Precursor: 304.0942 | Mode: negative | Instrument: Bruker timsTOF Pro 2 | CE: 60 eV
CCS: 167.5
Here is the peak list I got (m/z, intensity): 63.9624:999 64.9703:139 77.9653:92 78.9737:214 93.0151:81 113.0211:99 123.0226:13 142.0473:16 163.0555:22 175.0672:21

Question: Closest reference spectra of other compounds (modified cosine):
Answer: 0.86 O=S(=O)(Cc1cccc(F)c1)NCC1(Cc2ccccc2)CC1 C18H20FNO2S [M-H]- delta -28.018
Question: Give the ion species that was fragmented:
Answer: [M-H]-
Question: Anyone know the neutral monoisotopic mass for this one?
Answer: 305.1010
Question: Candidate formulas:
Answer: C12H17F2N3O2S (+1.7 ppm), C12H20NO6P (-4.4 ppm), C13H18F2NO3P (+7.3 ppm), C9H21F2N3O2S2 (-9.3 ppm); 45 CHNOPSFCl formulas within 10 ppm
Question: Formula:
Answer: C12H17F2N3O2S
Question: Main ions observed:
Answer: 113.0211 C6H3F2-, 78.9737 HNO2S-, 77.9653 NO2S-, 64.9703 HO2S-, 63.9624 O2S-
Question: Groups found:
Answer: aniline nitrogen, sulfonamide, benzene ring, pyrrolidine, aryl fluoride
Question: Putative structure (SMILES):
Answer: CN(C)S(=O)(=O)NC1CCN(c2ccc(F)cc2F)C1
Question: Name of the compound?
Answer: {[1-(2,4-difluorophenyl)pyrrolidin-3-yl]sulfamoyl}dimethylamine
